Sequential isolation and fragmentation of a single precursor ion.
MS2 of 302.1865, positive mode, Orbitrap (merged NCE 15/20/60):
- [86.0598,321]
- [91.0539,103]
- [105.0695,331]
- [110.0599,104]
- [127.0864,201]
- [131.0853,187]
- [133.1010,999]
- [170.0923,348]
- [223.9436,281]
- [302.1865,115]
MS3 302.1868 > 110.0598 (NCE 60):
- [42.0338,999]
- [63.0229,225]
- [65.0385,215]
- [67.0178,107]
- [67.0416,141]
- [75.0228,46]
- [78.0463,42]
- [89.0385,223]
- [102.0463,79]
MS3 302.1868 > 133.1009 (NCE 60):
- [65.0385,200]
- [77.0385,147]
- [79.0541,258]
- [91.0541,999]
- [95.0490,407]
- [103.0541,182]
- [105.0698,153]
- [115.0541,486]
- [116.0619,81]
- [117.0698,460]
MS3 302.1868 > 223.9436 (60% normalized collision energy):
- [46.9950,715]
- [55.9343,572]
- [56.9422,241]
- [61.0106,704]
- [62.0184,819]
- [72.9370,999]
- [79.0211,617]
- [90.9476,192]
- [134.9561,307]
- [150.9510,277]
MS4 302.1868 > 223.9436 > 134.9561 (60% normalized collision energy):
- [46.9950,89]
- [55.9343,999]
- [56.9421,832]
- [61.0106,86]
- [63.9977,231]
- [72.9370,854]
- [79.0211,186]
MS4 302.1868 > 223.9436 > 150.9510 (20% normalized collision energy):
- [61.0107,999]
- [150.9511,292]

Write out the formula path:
C17H24N3O2+ -(C11H16N2O)-> C6H8NO+
C17H24N3O2+ -(C7H11N3O2)-> C10H13+
Adduct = [M+H]+
Formula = C17H23N3O2
Smiles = CCc1onc(C)c1NC(=O)NC(C)c1cc(C)cc(C)c1
